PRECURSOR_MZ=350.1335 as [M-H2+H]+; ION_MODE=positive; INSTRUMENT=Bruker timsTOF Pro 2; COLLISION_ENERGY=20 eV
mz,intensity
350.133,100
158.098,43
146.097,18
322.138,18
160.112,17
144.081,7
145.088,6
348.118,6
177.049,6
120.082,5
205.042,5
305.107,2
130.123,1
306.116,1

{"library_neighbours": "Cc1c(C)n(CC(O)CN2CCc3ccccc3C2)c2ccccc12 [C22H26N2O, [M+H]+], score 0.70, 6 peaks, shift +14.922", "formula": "C20H21N3OS", "precursor_ion": "C20H20N3OS+", "smiles": "Cc1ccc2c(c1)CCCN2CC(=O)Nc1sc2c(c1C#N)CCC2"}
